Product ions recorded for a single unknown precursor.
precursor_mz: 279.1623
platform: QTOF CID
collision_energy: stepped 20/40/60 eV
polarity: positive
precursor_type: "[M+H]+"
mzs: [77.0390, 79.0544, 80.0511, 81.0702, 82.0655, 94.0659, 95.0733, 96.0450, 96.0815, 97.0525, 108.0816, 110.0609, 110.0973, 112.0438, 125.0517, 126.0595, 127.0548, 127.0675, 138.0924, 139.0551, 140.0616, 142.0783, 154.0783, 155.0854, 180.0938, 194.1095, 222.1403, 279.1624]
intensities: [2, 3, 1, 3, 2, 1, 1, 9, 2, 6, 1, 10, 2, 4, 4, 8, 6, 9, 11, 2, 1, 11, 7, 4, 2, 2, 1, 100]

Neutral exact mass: 278.1543
Formula, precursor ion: C14H20FN4O+
How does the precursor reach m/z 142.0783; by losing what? C8H11NO
Proposed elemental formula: C14H19FN4O
Ring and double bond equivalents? 7
State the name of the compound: (4aR,7aS)-1-(6-ethyl-5-fluoropyrimidin-4-yl)-6-methyl-octahydro-1H-pyrrolo[3,4-b]pyridin-5-one
Suggested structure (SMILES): CCc1ncnc(N2CCCC3C(=O)N(C)CC32)c1F
